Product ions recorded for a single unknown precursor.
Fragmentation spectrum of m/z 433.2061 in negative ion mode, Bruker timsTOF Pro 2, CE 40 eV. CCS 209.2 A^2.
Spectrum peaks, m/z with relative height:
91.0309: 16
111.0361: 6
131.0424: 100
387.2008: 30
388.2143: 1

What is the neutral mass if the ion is [M+HCOO]-? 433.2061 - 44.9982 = 388.2079 Da.
Mass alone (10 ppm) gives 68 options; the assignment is C21H26F2N4O, error +1.1 ppm, RDBE 10.
Main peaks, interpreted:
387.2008 C21H25F2N4O-, loss of formic acid from the adduct (CH2O2)
131.0424 C5H5F2N2-, loss of C17H22N2O3
111.0361 C5H4FN2-, loss of C17H23FN2O3
Explained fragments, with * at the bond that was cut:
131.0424 *c1cn(C)nc1C(F)F
In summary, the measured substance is Cn1cc(C(=O)NCC2CN(Cc3ccccc3)CC23CCC3)c(C(F)F)n1, of composition C21H26F2N4O.
Stereoisomers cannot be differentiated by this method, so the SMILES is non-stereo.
